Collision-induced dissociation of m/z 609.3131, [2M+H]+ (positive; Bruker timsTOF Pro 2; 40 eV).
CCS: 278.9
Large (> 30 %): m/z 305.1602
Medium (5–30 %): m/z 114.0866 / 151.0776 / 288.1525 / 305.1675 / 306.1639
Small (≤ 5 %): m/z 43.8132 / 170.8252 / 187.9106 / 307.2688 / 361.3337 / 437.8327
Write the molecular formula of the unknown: C15H20N4O3. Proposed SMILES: COc1ccc(CCC(=O)NCc2n[nH]c(C)n2)cc1OC. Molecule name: 3-(3,4-dimethoxyphenyl)-N-[(5-methyl-1H-1,2,4-triazol-3-yl)methyl]propanamide.
